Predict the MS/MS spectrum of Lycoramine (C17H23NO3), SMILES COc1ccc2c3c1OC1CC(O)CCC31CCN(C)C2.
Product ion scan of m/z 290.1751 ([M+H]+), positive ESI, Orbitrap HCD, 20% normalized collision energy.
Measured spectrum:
dominant (> 30 %): 233.1174	290.1752 | intermediate (5–30 %): 44.0495	189.0910	215.1067 | minor (≤ 5 %): 153.1147	272.1648
